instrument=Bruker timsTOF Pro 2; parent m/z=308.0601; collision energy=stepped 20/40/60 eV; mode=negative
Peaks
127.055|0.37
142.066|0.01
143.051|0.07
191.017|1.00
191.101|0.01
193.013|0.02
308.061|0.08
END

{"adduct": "[M-H]-", "neutral_mass": "309.0671", "precursor_ion": "C14H14NO5S-", "fragments": "191.017 C10H7O2S-, 127.055 C10H7-", "formula": "C14H15NO5S", "rdbe": "8", "groups": "carboxylic acid, alcohol, sulfonamide, benzene ring", "smiles": "CC(O)C(NS(=O)(=O)c1ccc2ccccc2c1)C(=O)O", "name": "3-hydroxy-2-(naphthalene-2-sulfonamido)butanoic acid"}
